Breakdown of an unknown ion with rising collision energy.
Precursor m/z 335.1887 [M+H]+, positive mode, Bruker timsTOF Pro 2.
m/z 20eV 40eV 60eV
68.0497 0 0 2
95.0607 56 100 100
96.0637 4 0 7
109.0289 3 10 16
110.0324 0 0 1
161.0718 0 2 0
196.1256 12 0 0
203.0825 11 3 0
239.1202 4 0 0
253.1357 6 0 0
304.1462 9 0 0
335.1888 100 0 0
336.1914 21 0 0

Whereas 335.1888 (C17H24FN4O2+) is the most intense fragment under gentle conditions, 95.0607 (C5H7N2+) prevails under harsh ones.
{"fragments": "203.0825 C11H11N2O2+, 196.1256 C10H15FN3+, 109.0289 C6H5O2+, 95.0607 C5H7N2+", "formula": "C17H23FN4O2", "smiles": "Cc1occc1C(=O)N(C)CC1CC(F)CN1Cc1ccnn1C"}
